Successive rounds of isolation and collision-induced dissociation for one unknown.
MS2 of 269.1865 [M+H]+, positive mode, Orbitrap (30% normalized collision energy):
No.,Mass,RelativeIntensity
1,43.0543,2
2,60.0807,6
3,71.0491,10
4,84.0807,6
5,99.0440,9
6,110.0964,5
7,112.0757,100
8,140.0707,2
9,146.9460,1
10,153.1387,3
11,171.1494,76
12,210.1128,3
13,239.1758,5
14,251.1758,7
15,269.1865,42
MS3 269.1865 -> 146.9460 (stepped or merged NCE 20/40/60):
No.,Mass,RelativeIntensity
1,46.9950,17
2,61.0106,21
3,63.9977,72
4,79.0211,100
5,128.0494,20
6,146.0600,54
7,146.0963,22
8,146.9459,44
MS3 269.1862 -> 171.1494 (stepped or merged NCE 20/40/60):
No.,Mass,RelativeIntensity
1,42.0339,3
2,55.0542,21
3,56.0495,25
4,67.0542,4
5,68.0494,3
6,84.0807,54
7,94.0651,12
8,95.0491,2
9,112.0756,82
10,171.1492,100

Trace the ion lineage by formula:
C14H25N2O3+ -(C5H6O2)-> C9H19N2O+
1. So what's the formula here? C14H24N2O3
2. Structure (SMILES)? CCCNC(=O)C1CCN(C(=O)C2CCOC2)CC1
